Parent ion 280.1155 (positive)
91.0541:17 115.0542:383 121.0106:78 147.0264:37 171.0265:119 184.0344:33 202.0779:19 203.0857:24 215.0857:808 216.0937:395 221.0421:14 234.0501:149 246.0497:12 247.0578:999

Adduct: [M+H]+
Formula: C18H17NS
Fragments: 247.0578 C17H11S+, 234.0501 C16H10S+, 121.0106 C7H5S+
Groups: secondary amine, benzene ring
Smiles: CNCc1ccccc1Sc1cccc2ccccc12
Name: IFN alpha-IFNAR-IN-1
Instrument: Orbitrap ID-X
Collision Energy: 60% (normalized)
